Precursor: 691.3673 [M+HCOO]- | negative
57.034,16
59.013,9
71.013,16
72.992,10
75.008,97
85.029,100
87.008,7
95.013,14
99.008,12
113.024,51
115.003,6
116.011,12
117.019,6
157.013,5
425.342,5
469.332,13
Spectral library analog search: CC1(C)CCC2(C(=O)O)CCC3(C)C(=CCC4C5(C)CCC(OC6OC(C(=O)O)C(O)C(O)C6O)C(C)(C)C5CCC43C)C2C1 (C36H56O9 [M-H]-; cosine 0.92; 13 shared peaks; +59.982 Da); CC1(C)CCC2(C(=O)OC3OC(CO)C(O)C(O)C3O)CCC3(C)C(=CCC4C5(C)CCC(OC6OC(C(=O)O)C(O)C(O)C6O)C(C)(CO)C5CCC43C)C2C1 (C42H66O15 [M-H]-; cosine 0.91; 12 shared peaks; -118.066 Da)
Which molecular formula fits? C36H54O10
Precursor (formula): C37H55O12-
Fragmentation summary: 113.024 C5H5O3-; 85.029 C4H5O2-; 75.008 C2H3O3-
Characteristic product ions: 113.024 = hexuronic-acid or hexose ring fragment; 59.013 = acetate or sugar cross-ring ion
Molecule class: Lipids and lipid-like molecules > Prenol lipids
npclassifier: Terpenoids; Triterpenoids
Top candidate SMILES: CC1(C(=O)O)CCC2(C)CCC3(C)C(=CC(=O)C4C5(C)CCC(OC6OC(C(=O)O)C(O)C(O)C6O)C(C)(C)C5CCC43C)C2C1
Identified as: Monoglucuronylglycyrrhetinic acid
Which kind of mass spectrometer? Orbitrap ID-X
Collision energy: 60% (normalized)
